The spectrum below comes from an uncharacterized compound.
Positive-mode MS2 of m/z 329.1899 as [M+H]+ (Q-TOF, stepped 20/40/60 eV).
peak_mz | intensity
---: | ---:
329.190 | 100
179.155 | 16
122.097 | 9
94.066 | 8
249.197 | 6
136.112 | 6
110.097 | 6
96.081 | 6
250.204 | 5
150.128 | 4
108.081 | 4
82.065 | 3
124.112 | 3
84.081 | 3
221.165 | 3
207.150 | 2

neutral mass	328.1821
fragments	250.204 C15H26N2O+, 249.197 C15H25N2O+, 179.155 C11H19N2+, 136.112 C9H14N+, 122.097 C8H12N+, 110.097 C7H12N+, 96.081 C6H10N+, 94.066 C6H8N+
formula	C16H28N2O3S
rdbe	4
groups	amide, tertiary amine, piperidine
smiles	CC(C)(C(=O)N1CCC2C(CCCN2C2CC2)C1)S(C)(=O)=O
